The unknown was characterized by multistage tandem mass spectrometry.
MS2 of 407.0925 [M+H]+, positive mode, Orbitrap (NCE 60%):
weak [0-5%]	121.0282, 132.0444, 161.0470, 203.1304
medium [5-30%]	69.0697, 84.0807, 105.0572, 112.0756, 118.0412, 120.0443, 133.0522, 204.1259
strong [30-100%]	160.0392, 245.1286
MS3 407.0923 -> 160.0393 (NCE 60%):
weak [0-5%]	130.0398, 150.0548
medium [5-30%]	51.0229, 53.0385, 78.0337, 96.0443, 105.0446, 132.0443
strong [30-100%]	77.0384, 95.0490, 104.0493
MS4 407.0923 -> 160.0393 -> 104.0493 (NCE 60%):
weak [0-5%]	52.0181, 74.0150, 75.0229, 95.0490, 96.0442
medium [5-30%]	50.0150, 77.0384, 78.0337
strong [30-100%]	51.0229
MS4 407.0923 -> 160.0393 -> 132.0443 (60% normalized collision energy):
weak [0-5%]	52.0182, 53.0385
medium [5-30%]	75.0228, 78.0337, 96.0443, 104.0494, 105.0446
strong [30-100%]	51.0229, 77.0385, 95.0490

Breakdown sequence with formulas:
C20H21Cl2N2O3+ -(C11H15Cl2NO)-> C9H6NO2+ -(C2O2)-> C7H6N+
C20H21Cl2N2O3+ -(C11H15Cl2NO)-> C9H6NO2+ -(CO)-> C8H6NO+
What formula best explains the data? C20H20Cl2N2O3. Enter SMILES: O=C(COc1ccc(Cl)cc1Cl)Nc1ccc(C(=O)N2CCCCC2)cc1.
